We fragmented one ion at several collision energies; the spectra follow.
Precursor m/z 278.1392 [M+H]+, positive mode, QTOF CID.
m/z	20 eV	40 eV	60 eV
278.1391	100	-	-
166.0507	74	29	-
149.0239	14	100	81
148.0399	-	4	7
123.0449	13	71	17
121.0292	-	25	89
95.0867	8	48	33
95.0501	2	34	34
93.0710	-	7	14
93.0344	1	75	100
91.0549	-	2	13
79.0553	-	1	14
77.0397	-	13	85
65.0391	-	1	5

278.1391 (C15H20NO4+) dominates at low energy and 93.0344 (C6H5O+) at high energy.
Proposed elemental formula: C15H19NO4
Suggested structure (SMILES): O=C(NC1CCC(CO)CC1)c1ccc2c(c1)OCO2
